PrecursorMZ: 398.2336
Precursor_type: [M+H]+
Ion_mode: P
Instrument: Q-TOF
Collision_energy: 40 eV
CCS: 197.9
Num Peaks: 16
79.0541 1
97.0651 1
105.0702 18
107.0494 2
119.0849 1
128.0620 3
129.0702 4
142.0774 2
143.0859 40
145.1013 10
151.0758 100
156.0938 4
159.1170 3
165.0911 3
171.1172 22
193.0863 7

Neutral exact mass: 397.2253. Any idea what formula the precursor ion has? C24H32NO4+. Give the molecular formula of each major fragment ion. 171.1172 C13H15+, 151.0758 C9H11O2+, 143.0859 C11H11+. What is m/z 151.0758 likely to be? C9H11O2+. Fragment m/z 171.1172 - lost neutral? C11H17NO4. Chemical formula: C24H31NO4. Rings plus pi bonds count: 10. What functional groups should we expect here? amide; methoxy; benzene ring. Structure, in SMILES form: c1(C2(CNC(=O)CCc3ccc(OC)c(OC)c3)CCOCC2)ccc(C)cc1.
